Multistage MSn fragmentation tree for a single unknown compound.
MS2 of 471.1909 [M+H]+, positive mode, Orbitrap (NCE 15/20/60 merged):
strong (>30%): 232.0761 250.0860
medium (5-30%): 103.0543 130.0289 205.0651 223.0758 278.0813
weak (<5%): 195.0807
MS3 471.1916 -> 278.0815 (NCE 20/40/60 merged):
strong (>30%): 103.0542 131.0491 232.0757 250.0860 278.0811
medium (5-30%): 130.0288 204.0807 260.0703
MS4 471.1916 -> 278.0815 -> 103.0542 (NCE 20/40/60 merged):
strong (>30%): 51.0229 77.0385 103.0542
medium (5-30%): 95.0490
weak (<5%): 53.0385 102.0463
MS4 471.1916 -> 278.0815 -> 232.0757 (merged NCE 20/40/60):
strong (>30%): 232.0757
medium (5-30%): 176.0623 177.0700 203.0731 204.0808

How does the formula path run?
C28H27N2O5+ -(C11H15NO2)-> C17H12NO3+ -(C9H5NO3)-> C8H7+
C28H27N2O5+ -(C11H15NO2)-> C17H12NO3+ -(CH2O2)-> C16H10NO+
1. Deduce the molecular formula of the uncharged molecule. C28H26N2O5
2. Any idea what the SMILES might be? CCCCOC(=O)c1ccc(NC(=O)C(Cc2ccccc2)N2C(=O)c3ccccc3C2=O)cc1
